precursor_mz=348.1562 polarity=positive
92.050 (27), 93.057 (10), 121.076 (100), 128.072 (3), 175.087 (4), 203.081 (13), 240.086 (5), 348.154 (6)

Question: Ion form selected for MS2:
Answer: [M+H]+
Question: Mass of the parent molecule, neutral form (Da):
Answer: 347.1481
Question: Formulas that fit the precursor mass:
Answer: C9H23ClFN7O4 (+1.5 ppm), C13H17F4N7 (+2.2 ppm), C17H21N3O5 (+2.3 ppm), C11H22N7O4P (+5.3 ppm); 60 CHNOPSFCl formulas within 10 ppm
Question: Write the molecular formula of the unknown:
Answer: C17H21N3O5
Question: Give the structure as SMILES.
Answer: O=C(O)CC1CN(C(=O)C2CC(=O)N(Cc3ccccn3)C2)CCO1
Question: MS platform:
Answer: Bruker timsTOF Pro 2
Question: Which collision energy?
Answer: 40 eV
Question: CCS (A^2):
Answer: 179.4
